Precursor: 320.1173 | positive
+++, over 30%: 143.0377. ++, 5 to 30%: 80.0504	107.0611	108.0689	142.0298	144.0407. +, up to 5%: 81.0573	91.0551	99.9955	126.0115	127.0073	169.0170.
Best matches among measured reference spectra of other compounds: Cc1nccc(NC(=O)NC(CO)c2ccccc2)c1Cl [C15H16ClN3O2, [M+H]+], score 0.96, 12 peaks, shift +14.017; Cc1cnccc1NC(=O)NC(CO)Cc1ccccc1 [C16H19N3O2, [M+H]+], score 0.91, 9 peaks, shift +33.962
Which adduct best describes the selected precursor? [M+H]+
What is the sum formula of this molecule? C16H18ClN3O2
Deduced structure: Cc1nccc(NC(=O)NC(CO)Cc2ccccc2)c1Cl
Assigned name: 3-(3-chloro-2-methylpyridin-4-yl)-1-[(2S)-1-hydroxy-3-phenylpropan-2-yl]urea
Instrument: Bruker timsTOF Pro 2
Collision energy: 60 eV
